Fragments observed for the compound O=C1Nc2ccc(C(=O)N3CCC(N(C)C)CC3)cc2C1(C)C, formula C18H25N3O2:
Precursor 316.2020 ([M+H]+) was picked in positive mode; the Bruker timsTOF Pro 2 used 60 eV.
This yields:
160.0765 : 100% = C10H10NO+
117.0578 : 64% = C8H7N+
145.0526 : 48% = C9H7NO+
188.0713 : 46% = C11H10NO2+
173.0474 : 29% = C10H7NO2+
132.0811 : 28% = C9H10N+
115.0547 : 15% = C9H7+
105.0704 : 13%
131.0734 : 12% = C9H9N+
130.0653 : 9% = C9H8N+
91.0545 : 4%
90.0474 : 3%
77.0386 : 3% = C6H5+
79.0534 : 3% = C6H7+
104.0502 : 2% = C7H6N+
103.0541 : 2%
Collision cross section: 182.3
